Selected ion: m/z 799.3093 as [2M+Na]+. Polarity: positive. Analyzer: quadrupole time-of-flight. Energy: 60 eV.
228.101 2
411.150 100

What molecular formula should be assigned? C21H22F2N2O3. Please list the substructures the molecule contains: urea, benzene ring, pyrrolidine. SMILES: O=C(NCc1ccc(C(F)F)cc1)N1CCCC1c1cccc2c1OCCO2.
